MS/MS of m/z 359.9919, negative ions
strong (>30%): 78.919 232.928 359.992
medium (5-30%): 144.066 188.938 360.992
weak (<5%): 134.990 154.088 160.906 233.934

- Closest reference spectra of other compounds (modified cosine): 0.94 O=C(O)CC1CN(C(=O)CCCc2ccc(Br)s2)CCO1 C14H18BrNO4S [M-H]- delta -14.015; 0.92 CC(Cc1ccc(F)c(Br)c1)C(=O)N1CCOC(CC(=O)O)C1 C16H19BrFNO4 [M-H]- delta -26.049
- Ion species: [M-H]-
- Neutral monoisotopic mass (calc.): 360.9983
- Neutral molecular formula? C13H16BrNO4S
- Rings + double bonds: 6
- Canonical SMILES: O=C(O)CC1CN(C(=O)CCc2cc(Br)cs2)CCO1
- Record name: 2-{4-[3-(4-bromothiophen-2-yl)propanoyl]morpholin-2-yl}acetic acid
- Instrument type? Bruker timsTOF Pro 2
- Which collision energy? stepped 20/40/60 eV
- Collision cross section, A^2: 175.6
